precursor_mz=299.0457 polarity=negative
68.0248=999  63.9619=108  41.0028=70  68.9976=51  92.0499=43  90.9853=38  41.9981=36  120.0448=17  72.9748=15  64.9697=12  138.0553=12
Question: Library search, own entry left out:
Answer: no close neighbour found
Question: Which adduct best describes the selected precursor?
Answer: [M-H]-
Question: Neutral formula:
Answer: C10H12N4O5S
Question: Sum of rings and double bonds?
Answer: 7
Question: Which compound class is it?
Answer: Carboxylic acids and derivatives / Amino acids, peptides, and analogues
Question: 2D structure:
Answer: S1(=O)(=O)C2CC(=O)N2C(C(=O)O)C1(C)Cn1ccnn1
Question: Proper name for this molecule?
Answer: Tazobactam
Question: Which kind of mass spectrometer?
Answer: Orbitrap ID-X
Question: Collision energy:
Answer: NCE 60%
